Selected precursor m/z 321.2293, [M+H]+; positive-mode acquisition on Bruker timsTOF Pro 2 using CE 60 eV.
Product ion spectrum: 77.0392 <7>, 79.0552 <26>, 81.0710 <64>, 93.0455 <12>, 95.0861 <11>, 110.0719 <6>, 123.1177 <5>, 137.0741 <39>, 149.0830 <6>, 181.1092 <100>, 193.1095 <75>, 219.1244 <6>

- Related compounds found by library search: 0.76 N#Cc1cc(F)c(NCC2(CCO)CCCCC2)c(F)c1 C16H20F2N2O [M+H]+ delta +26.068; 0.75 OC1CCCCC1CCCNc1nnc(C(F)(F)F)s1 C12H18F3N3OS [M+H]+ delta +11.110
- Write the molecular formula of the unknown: C17H28N4O2
- Can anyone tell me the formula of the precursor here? C17H29N4O2+
- Rings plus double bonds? 6
- Which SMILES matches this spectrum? c1nc(NCC2(O)CCCC(C)(C)C2)cc(N2CCOCC2)n1
